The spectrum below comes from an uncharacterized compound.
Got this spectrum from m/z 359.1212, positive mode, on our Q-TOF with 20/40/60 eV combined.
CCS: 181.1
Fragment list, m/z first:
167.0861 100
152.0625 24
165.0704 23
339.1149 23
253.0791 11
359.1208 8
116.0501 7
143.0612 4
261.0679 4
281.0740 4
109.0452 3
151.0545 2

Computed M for [M+H]+: 359.1212 - 1.0073 = 358.1139
Accurate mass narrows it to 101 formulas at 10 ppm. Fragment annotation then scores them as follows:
C12H16F2N8OS +0.9 ppm, 100%
C9H17F3N8O2S -2.2 ppm, 100%
C11H15FN8O5 -2.8 ppm, 100%
C19H16F2N2O3 +2.9 ppm, 100%
Spectrum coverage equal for C19H16F2N2O3 and C11H15FN8O5. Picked C19H16F2N2O3, +2.9 ppm, RDBE 12.
Product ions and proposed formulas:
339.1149 C19H16FN2O3+, loss of hydrogen fluoride (FH)
281.0740 C13H11F2N2O3+, loss of benzene (C6H6)
261.0679 C13H10FN2O3+, loss of C6H7F
253.0791 C12H11F2N2O2+, loss of C7H6O
167.0861 C13H11+, loss of C6H6F2N2O3
165.0704 C13H9+, loss of C6H8F2N2O3
Substructure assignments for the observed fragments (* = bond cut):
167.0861 *C(c1ccccc1)c1ccccc1
165.0704 *C(c1ccccc1)c1ccccc1
What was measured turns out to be Cc1onc(OC(F)F)c1NC(=O)C(c1ccccc1)c1ccccc1, i.e. C19H16F2N2O3.
